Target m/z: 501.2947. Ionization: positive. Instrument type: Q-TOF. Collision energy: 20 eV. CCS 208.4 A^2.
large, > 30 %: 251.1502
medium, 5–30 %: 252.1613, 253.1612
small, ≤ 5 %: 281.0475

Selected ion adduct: [2M+H]+. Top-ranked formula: C12H18N4O2.
